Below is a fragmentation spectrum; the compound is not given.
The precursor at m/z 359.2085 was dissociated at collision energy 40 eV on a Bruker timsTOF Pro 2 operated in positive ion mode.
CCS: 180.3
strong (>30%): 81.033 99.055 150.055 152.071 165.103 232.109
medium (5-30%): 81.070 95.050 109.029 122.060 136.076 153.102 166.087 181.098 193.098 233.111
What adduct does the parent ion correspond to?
[M+H]+
Which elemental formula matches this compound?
C19H26N4O3
What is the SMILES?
CN1CCN(C(=O)c2ccc(Cn3cccn3)o2)CCC12CCOCC2
